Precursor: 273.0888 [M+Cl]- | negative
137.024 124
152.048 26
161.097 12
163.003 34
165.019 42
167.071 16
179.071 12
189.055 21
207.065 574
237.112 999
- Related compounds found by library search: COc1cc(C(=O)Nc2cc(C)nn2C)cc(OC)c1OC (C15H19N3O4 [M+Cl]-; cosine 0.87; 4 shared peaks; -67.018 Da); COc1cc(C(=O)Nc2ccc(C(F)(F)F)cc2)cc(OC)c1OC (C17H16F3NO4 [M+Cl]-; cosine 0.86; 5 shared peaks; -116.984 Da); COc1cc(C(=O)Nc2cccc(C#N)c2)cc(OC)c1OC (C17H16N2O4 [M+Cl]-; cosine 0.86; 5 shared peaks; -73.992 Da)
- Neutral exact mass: 238.1205
- Formula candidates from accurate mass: C7H19N4O3P (-0.3 ppm), C11H20F2OS (-3.8 ppm), C13H18O4 (-4.7 ppm); 6 CHNOPSFCl formulas within 5 ppm
- Anyone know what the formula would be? C13H18O4
- Which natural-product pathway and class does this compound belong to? Polyketides / Phloroglucinols
- Putative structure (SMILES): CCCC(=O)c1c(OC)cc(O)c(CC)c1O
- Name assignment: Deoxyphomalone
- Known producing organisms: Leptosphaeria etheridgei
- Instrument: Orbitrap ID-X
- Which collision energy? stepped or merged NCE 15/20/60
